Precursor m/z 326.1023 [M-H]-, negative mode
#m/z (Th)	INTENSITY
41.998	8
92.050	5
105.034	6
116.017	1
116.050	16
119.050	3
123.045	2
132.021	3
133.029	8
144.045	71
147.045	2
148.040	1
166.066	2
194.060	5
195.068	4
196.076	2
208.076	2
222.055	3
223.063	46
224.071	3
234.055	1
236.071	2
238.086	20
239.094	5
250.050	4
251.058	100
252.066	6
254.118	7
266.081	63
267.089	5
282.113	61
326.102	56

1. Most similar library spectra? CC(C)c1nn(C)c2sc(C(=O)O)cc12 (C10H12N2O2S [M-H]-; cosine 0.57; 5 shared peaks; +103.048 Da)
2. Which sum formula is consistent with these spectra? C18H17NO5
3. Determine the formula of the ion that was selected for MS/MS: C18H16NO5-
4. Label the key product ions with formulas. 282.113 C17H16NO3-; 266.081 C16H12NO3-; 251.058 C15H9NO3-; 238.086 C15H12NO2-; 144.045 C9H6NO-
5. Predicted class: Cinnamic acids and derivatives / Cinnamic acid amides
6. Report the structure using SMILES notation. COc1ccc(C=CC(=O)Nc2ccccc2C(=O)O)cc1OC
7. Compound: tranilast
8. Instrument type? Orbitrap ID-X, MSn scans merged into one pseudo-MS2
9. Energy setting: merged NCE 20/30/40/60
